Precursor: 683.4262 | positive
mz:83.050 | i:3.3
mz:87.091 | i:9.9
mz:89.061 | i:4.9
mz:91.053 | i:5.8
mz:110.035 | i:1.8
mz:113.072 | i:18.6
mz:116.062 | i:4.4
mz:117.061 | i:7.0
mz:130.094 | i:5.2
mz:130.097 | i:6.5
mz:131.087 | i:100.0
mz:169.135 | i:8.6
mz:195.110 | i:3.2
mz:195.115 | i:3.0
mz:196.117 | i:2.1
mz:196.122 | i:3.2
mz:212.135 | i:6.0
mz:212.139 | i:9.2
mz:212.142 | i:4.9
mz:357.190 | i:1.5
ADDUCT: [2M+H]+
NEUTRAL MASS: 341.2103
FORMULA: C20H27N3O2
FRAGMENTS: 131.087 C10H11+; 113.072 C5H9N2O+; 87.091 C4H11N2+
GROUPS: amide; urea; benzene ring; piperazine
SMILES: CC1Cc2ccccc2C1NC(=O)N1CCN(C(=O)C2CCC2)CC1
NAME: 4-cyclobutanecarbonyl-N-(2-methyl-2,3-dihydro-1H-inden-1-yl)piperazine-1-carboxamide
INSTRUMENT: Bruker timsTOF Pro 2
COLLISION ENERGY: 60 eV
CCS: 267.9
